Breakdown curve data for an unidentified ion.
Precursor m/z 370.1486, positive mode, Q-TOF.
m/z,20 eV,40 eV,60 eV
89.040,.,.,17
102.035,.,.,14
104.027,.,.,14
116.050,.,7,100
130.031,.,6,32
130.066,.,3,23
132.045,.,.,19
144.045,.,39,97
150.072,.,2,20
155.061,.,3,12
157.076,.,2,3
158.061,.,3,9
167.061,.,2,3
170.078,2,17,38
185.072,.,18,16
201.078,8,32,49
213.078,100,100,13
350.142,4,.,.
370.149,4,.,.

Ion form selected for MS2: [M+H]+. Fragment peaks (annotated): 213.078 C11H9N4O+; 201.078 C10H9N4O+; 170.078 C9H10F2N+. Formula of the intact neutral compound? C19H17F2N5O. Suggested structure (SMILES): C(C)(F)(F)c1cccc(NCc2nnc3n(C)c(=O)c4ccccc4n23)c1.
